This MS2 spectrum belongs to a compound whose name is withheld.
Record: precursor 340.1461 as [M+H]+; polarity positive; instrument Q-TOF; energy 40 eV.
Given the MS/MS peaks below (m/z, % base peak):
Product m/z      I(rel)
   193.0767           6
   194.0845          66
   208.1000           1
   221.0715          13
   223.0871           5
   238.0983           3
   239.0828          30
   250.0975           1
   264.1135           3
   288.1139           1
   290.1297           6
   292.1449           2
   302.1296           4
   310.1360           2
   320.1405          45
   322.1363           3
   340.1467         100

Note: [M+H]+ assumed; M = 340.1461 - 1.0073 = 339.1388 Da.
formula_candidates=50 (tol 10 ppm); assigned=C19H18FN3O2; error=+1.5 ppm; rdbe=12
Reading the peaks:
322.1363 C19H17FN3O+, loss of water (H2O)
320.1405 C19H18N3O2+, loss of hydrogen fluoride (FH)
264.1135 C16H14N3O+, loss of C3H5FO
223.0871 C14H11N2O+, loss of C5H8FNO
Portions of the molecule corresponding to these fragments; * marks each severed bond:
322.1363 *CC1CC(F)CN1C(=O)c1ccc(-n2cnc3ccccc32)cc1
320.1405 *C1CC(CO)N(C(=O)c2ccc(-n3cnc4ccccc43)cc2)C1
223.0871 *C(=O)c1ccc(-n2cnc3ccccc32)cc1
Here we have [(2S,4S)-1-[4-(1H-1,3-benzodiazol-1-yl)benzoyl]-4-fluoropyrrolidin-2-yl]methanol, C19H18FN3O2, whose SMILES is O=C(c1ccc(-n2cnc3ccccc32)cc1)N1CC(F)CC1CO.
